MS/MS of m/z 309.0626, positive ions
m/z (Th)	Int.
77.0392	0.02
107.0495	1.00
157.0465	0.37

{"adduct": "[M+H]+", "formula": "C13H10F2N4OS", "smiles": "FC(F)Oc1ccc(CSc2ncnc3[nH]cnc23)cc1", "instrument": "Bruker timsTOF Pro 2", "collision_energy": "40 eV", "ccs": "171.3"}
